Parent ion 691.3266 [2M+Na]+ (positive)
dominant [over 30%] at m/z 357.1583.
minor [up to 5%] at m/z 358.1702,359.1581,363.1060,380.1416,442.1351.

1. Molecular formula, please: C18H23FN2O3
2. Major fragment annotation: 357.1583 C18H23FN2NaO3+
3. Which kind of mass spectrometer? Bruker timsTOF Pro 2
4. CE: stepped 20/40/60 eV
5. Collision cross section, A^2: 244.1
